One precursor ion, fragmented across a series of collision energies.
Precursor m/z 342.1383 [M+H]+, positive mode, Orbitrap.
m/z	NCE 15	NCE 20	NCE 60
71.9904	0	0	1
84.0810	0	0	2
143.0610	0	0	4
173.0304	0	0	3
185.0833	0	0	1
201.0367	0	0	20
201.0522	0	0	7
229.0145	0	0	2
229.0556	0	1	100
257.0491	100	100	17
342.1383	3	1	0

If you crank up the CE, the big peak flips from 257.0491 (C12H9N4OS+) to 229.0556 (C11H9N4S+).
1. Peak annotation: 257.0491 C12H9N4OS+, 229.0556 C11H9N4S+
2. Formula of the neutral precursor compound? C17H19N5OS
3. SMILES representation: Cn1c2ccccc2c2nnc(SCC(=O)N3CCCCC3)nc21
